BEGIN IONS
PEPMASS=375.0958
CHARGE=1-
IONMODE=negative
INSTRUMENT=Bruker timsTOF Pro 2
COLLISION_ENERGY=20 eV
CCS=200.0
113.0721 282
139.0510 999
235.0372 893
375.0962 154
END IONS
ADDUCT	[M-H]-
CANDIDATE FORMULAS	C13H17FN4O8 (+0.1 ppm), C17H20N4O2S2 (+0.8 ppm), C22H17FN2OS (-4.0 ppm); 143 CHNOPSFCl formulas within 10 ppm
FORMULA	C17H20N4O2S2
SMILES	C1CCC(NC(=O)Nc2ccc(Sc3nc(C)cs3)cc2C)C(=O)N1
